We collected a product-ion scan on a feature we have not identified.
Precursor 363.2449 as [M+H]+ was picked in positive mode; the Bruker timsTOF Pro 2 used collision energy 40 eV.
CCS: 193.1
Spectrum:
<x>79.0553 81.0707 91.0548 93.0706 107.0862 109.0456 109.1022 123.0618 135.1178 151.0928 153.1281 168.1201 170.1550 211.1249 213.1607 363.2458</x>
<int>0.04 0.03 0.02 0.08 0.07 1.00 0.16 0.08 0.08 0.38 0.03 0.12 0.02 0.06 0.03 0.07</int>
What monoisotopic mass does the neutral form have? 362.2370
Formula, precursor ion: C21H32FN2O2+
Fragment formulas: 211.1249 C11H16FN2O+, 168.1201 C10H15FN+, 151.0928 C10H12F+, 123.0618 C8H8F+, 109.1022 C8H13+, 109.0456 C7H6F+
Deduce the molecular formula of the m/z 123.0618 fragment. C8H8F+
Interpret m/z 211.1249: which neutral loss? C10H16O
Do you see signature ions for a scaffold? 109.0456 = fluorobenzyl
Formula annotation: C21H31FN2O2
Hydrogen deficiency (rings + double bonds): 7
Substructures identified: urea; benzene ring; aryl fluoride
Name: 1-[2-(3-fluorophenyl)-2-methylpropyl]-3-{3-oxaspiro[5.5]undecan-9-yl}urea
In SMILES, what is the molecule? CC(C)(CNC(=O)NC1CCC2(CCOCC2)CC1)c1cccc(F)c1
